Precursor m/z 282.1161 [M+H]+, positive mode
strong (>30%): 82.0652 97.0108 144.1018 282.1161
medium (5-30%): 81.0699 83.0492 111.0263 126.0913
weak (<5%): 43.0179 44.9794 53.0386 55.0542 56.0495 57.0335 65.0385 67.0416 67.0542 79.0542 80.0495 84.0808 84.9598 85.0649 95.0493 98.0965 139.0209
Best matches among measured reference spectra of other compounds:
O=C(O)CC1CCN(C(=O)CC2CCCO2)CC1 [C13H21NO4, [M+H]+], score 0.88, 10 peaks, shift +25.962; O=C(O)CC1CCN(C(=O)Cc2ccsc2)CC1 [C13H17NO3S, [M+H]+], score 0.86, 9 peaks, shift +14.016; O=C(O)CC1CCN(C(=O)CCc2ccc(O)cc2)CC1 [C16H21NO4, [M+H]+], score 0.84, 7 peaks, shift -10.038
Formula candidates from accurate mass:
C14H19NO3S (+0.9 ppm), C9H20ClN5OS (+4.0 ppm), C9H14F3N5O2 (-4.0 ppm), C11H17F2NO5 (+4.8 ppm); 11 CHNOPSFCl formulas within 5 ppm
Q: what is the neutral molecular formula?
C14H19NO3S
Determine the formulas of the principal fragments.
144.1018 C7H14NO2+; 97.0108 C5H5S+; 82.0652 C5H8N+
Which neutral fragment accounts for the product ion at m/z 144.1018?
C7H6OS
Structural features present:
carboxylic acid; amide; piperidine; thiophene
Structure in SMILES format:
O=C(O)CC1CCN(C(=O)CCc2ccsc2)CC1
Which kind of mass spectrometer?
Orbitrap ID-X, MSn scans merged into one pseudo-MS2
Collision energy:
stepped or merged NCE 20/30/40/60
